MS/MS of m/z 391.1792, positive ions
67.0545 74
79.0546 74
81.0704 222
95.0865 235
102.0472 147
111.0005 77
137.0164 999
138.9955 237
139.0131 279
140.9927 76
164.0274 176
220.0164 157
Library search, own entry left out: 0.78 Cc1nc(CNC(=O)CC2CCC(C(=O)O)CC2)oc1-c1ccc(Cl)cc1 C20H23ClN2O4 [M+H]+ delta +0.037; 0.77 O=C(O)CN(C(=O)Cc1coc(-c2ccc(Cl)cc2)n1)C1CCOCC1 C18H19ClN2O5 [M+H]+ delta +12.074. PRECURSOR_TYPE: [M+H]+. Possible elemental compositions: C20H19FN8 (+0.6 ppm), C21H27ClN2O3 (+2.3 ppm), C10H25F2N8O4P (+3.8 ppm), C16H33ClF2N2S2 (-5.8 ppm), C16H25ClF2N6O (-7.0 ppm); 109 CHNOPSFCl formulas within 10 ppm. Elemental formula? C21H27ClN2O3. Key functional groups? amide, alcohol, benzene ring, aryl chloride. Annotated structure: O=C(Cc1coc(-c2ccc(Cl)cc2)n1)NCC(CO)CC1CCCCC1. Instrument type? Bruker timsTOF Pro 2. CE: 60 eV. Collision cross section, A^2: 204.9.
